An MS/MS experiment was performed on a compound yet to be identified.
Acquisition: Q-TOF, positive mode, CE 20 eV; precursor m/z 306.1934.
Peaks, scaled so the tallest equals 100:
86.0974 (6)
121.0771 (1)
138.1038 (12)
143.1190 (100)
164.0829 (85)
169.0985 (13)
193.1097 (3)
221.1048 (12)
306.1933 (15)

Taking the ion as [M+H]+, the neutral mass is 306.1934 - 1.0073 = 305.1861 Da.
With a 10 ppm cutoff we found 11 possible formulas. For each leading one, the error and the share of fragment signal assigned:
C12H24FN5O3 -0.6 ppm, 100%
C13H28N3O3P -2.3 ppm, 100%
C15H23N5O2 +3.1 ppm, 100%
Equal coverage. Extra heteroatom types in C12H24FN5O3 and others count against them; C15H23N5O2 stands (+3.1 ppm, RDBE 7).
MS2 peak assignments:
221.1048 C10H13N4O2+, loss of piperidine (C5H11N)
193.1097 C9H13N4O+, loss of C6H11NO
169.0985 C8H13N2O2+, loss of C7H11N3
164.0829 C8H10N3O+, loss of C7H14N2O
143.1190 C7H15N2O+, loss of C8H9N3O
138.1038 C7H12N3+, loss of C8H12N2O2
86.0974 C5H12N+, loss of C10H12N4O2
Fragment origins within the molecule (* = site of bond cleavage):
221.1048 *C(=O)CNC(=O)NC1CCc2[nH]cnc2C1
193.1097 *CNC(=O)NC1CCc2[nH]cnc2C1
169.0985 *C(=O)NCC(=O)N1CCCCC1
164.0829 *C(=O)NC1CCc2[nH]cnc2C1
Formula C15H23N5O2 - structure O=C(NCC(=O)N1CCCCC1)NC1CCc2[nH]cnc2C1.
